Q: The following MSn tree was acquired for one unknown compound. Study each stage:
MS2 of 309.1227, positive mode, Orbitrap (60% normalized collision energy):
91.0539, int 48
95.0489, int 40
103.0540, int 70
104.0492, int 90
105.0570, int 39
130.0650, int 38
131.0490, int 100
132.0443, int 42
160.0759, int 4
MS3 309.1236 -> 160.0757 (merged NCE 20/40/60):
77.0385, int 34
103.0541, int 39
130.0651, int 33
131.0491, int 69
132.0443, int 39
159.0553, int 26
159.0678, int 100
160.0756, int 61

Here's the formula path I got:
C18H17N2O3+ -(C8H7NO2)-> C10H10NO+
{"adduct": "[M+H]+", "formula": "C18H16N2O3", "smiles": "C#CCOc1ccccc1C=NNC(=O)C(O)c1ccccc1", "name": "2-hydroxy-2-phenyl-N'-[2-(2-propynyloxy)benzylidene]acetohydrazide"}
